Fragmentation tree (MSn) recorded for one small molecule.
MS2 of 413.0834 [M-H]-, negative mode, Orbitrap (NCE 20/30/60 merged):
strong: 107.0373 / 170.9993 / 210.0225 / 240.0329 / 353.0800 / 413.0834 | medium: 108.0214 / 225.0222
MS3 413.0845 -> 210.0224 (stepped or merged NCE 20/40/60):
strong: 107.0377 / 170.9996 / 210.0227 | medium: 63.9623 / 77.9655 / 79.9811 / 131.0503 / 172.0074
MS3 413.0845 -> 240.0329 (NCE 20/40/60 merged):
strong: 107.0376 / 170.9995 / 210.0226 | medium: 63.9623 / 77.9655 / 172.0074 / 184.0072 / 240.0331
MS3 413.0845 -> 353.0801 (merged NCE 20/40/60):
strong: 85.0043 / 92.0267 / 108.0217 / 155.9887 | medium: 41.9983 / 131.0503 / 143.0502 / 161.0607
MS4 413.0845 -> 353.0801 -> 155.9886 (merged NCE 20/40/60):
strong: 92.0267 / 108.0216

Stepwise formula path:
C17H21N2O6S2- -(C8H13NO3S)-> C9H8NO3S-
C17H21N2O6S2- -(C7H11NO2S)-> C10H10NO4S-
C17H21N2O6S2- -(C2H4S)-> C15H17N2O6S- -(C9H13N2O3)-> C6H4O3S-
Formula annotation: C17H22N2O6S2
Title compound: Apratastat
Proposed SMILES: CC1(C)SCCN(S(=O)(=O)c2ccc(OCC#CCO)cc2)C1C(=O)NO
